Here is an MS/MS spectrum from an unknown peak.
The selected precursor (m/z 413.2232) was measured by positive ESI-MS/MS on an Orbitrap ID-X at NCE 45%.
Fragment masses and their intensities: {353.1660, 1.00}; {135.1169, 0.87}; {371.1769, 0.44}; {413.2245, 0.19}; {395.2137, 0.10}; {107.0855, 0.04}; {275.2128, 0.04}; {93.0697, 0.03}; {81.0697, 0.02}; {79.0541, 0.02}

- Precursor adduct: [M+H]+
- Composition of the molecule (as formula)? C27H28N2O2
- What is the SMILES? CC(C)Oc1ccc(-n2cnc3cc(C=Cc4ccc(C(C)(C)O)cc4)ccc32)cc1
- Structure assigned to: (E)-LHF-535
